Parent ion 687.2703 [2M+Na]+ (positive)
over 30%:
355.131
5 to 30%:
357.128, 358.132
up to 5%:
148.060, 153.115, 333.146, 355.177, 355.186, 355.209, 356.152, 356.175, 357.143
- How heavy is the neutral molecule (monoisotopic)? 332.1404
- Best-fit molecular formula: C17H21ClN4O
- Substance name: 2-(2-chlorophenyl)-N-[2-(4-cyclopropyl-4H-1,2,4-triazol-3-yl)ethyl]-2-methylpropanamide
- Proposed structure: c1cccc(Cl)c1C(C)(C)C(=O)NCCc1nncn1C1CC1
- Instrument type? Bruker timsTOF Pro 2
- Collision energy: 60 eV
- Collision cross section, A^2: 258.1
